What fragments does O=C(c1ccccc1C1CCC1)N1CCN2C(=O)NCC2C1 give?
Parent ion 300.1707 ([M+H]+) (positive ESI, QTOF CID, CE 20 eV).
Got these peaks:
159.081	100	C11H11O+
131.050	16	C9H7O+
131.086	12	C10H11+
300.171	8	C17H22N3O2+
129.070	3	C10H9+
Ion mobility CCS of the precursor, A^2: 171.9
